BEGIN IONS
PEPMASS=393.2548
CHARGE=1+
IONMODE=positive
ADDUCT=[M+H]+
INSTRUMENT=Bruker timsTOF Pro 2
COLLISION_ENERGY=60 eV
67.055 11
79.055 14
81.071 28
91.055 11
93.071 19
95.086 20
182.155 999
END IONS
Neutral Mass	392.2464
Formula	C25H32N2O2
Precursor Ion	C25H33N2O2+
Fragments	182.155 C11H20NO+
Smiles	CC(C(=O)Nc1ccccc1Cc1ccccc1)N1CCC2(CCOCC2)CC1
